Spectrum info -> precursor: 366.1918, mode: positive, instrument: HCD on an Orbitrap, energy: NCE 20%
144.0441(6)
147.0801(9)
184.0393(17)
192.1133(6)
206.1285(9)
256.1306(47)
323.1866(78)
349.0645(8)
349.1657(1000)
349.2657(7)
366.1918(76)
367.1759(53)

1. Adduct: [M+H]+
2. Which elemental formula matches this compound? C20H23N5O2
3. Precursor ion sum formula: C20H24N5O2+
4. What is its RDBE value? 12
5. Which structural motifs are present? amide; benzene ring; indole; piperidine; pyrazole
6. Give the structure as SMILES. Cc1cc(C2CCCN(C(=O)Cn3cc(C(N)=O)c4ccccc43)C2)n[nH]1
